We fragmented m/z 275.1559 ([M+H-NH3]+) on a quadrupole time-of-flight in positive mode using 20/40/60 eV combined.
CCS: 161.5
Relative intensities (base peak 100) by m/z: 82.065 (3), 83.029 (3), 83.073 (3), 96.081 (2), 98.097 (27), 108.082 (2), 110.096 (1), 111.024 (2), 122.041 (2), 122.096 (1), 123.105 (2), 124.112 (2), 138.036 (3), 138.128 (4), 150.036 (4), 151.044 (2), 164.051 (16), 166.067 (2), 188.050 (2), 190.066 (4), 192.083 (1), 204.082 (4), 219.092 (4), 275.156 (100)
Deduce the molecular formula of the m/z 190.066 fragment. C11H9FNO+
Molecular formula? C16H22FN3O
Moieties: primary amine; tertiary amine; benzene ring; piperidine; aryl fluoride
What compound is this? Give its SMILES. CC(C)(N)CN1CCCC(c2nc3ccc(F)cc3o2)C1
Title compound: 1-[3-(6-fluoro-1,3-benzoxazol-2-yl)piperidin-1-yl]-2-methylpropan-2-amine
